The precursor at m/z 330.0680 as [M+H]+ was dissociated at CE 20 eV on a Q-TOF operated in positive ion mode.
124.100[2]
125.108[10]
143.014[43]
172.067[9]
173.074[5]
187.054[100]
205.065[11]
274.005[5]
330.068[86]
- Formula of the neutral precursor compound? C13H16ClN3O3S
- Functional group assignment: phenol; aniline nitrogen; sulfonamide; benzene ring; imidazole; aryl chloride
- Write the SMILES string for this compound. CC(C)Cn1cnc(S(=O)(=O)Nc2cc(O)ccc2Cl)c1
- So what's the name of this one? N-(2-chloro-5-hydroxyphenyl)-1-(2-methylpropyl)-1H-imidazole-4-sulfonamide
